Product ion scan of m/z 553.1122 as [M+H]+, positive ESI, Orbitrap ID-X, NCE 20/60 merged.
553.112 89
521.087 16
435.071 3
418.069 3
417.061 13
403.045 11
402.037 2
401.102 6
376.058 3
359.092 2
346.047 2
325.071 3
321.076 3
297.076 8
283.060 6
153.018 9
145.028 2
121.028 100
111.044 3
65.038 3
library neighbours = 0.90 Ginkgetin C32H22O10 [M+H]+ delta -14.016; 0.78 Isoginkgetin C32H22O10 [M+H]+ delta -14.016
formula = C31H20O10
neutral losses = CH4O (methanol) to 521.087
class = Flavonoids
smiles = COc1ccc(-c2cc(=O)c3c(O)cc(O)cc3o2)cc1-c1c(O)cc(O)c2c(=O)cc(-c3ccc(O)cc3)oc12
name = Bilobetin
